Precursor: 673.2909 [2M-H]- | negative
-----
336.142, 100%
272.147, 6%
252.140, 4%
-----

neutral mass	337.1489
formula	C18H21F2NO3
rdbe	8
groups	carboxylic acid; amide; benzene ring; piperidine
smiles	CC1(C(=O)N2CCC(c3ccccc3C(=O)O)CC2)CC(F)(F)C1
instrument	Bruker timsTOF Pro 2
collision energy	40 eV
ccs	260.7
